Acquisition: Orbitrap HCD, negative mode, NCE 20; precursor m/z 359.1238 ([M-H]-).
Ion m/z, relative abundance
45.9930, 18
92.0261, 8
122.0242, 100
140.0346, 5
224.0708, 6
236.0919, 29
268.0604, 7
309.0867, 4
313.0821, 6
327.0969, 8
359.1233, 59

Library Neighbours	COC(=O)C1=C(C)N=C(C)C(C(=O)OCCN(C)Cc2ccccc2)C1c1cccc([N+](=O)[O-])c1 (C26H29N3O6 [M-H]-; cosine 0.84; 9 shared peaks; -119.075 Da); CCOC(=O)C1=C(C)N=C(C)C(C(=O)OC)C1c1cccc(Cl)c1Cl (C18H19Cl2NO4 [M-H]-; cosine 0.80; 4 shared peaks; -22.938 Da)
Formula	C18H20N2O6
Precursor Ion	C18H19N2O6-
Fragments	327.0969 C17H15N2O5-, 313.0821 C16H13N2O5-, 268.0604 C15H10NO4-, 236.0919 C12H14NO4-, 224.0708 C14H10NO2-, 122.0242 C6H4NO2-, 92.0261 C6H4O-, 45.9930 NO2-
Smiles	CCOC(=O)C1=C(C)NC(C)=C(C(=O)OC)C1c1cccc([N+](=O)[O-])c1
Name	nitrendipine
